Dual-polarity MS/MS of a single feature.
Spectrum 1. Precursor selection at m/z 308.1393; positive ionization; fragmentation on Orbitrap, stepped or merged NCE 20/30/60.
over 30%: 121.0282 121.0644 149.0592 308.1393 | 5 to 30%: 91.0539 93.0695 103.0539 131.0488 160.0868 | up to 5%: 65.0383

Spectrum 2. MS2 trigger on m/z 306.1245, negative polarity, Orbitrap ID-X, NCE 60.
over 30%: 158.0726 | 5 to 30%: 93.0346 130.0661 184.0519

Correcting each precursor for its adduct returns 307.1320 from 308.1393 as [M+H]+, 307.1318 from 306.1245 as [M-H]-.
Formula	C18H17N3O2
Fragments	from the [M-H]- precursor, 184.0519 C10H6N3O-; 158.0726 C9H8N3-; 93.0346 C6H5O-
Smiles	CCOc1ccccc1C(=O)Nc1ccc(-c2ccn[nH]2)cc1
